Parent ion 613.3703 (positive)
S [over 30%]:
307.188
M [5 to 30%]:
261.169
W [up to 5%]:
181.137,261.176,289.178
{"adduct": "[2M+H]+", "formula": "C14H22N6O2", "rdbe": "7", "smiles": "CCc1noc(CNC2CCCCC2n2cc(CO)nn2)n1", "instrument": "Bruker timsTOF Pro 2", "collision_energy": "20 eV", "ccs": "241.7"}
